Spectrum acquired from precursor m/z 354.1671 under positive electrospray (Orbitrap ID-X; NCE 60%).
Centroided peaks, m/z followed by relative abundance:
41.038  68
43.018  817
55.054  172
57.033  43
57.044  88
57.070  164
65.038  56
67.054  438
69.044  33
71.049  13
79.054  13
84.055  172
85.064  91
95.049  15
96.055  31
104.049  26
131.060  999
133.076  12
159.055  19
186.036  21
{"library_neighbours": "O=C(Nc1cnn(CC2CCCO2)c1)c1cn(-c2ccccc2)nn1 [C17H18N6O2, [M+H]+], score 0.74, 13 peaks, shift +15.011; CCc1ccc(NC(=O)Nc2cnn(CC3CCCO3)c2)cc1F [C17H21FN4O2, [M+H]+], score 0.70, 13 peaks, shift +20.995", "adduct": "[M+H]+", "neutral_mass": "353.1600", "formula": "C17H19N7O2", "fragments": "131.060 C8H7N2+; 67.054 C5H7+; 43.018 C2H3O+", "rdbe": "12", "smiles": "O=C(Cc1ccc(-n2cnnn2)cc1)Nc1cnn(CC2CCCO2)c1"}
